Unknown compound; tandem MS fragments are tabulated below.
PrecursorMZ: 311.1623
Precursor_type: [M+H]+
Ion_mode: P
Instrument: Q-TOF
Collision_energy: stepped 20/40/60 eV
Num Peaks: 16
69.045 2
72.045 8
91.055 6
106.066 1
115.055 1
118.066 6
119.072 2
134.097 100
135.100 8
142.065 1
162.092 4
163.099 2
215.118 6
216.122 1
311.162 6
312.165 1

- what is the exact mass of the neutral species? 310.1542
- Precursor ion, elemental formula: C16H19N6O+
- Fragment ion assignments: 162.092 C10H12NO+; 134.097 C9H12N+; 118.066 C8H8N+; 91.055 C7H7+; 72.045 C3H6NO+
- Composition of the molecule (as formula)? C16H18N6O
- Contained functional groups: amide, benzene ring, imidazole
- Structure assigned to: 2-{4-[(1H-imidazol-1-yl)methyl]-1H-1,2,3-triazol-1-yl}-N,N-dimethyl-2-phenylacetamide
- Structural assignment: CN(C)C(=O)C(c1ccccc1)n1cc(Cn2ccnc2)nn1
